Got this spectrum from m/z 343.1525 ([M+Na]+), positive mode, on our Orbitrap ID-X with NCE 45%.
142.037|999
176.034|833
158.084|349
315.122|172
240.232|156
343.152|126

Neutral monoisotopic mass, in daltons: 320.1637
Candidate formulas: C19H28S2 (+0.1 ppm), C19H20N4O (-1.3 ppm), C13H25ClF4N2 (-3.0 ppm), C12H17FN10 (+3.5 ppm), C8H22F2N6O5 (+4.1 ppm); 15 CHNOPSFCl formulas within 5 ppm
Determine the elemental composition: C19H20N4O
Any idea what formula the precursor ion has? C19H20N4NaO+
Annotated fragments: 315.122 C17H16N4NaO+; 142.037 C6H5N3Na+
Structure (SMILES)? O=C(NCC1(Cc2ccccc2)CCC1)c1nccn2ccnc12
